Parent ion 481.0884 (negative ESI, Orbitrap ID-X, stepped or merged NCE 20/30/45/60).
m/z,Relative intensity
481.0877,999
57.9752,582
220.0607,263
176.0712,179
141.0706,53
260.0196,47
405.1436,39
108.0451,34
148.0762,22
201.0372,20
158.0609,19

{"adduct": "[M-H]-", "formula": "C24H22N2O5S2", "smiles": "CC(=Cc1ccccc1)C=C1SC(=S)N(CCCC(=O)Nc2ccc(C(=O)O)c(O)c2)C1=O"}
